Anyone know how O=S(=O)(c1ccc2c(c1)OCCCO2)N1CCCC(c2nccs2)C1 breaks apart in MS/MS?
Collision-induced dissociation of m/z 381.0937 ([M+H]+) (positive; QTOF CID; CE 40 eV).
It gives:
Faint [up to 5%]: 77.039, 83.073, 86.006, 91.055, 93.070, 121.029, 125.030, 137.026, 140.053, 152.053
Moderate [5 to 30%]: 107.013, 112.022, 138.038, 165.055, 167.065, 177.066, 231.026, 381.094
Intense [over 30%]: 149.060, 213.022
Collision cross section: 186.7
